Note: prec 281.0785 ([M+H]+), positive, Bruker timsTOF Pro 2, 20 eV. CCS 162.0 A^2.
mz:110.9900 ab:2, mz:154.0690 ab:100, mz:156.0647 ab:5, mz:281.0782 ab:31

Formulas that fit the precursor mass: C9H13FN2O7 (+1.9 ppm), C10H14F6S (-2.9 ppm), C13H16N2OS2 (+2.9 ppm), C8H8F4N6O (+5.9 ppm), C8H14FN4O4P (-8.7 ppm); 48 CHNOPSFCl formulas within 10 ppm. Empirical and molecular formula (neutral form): C13H16N2OS2. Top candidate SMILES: CCc1nc(CCNC(=O)c2cccs2)sc1C.
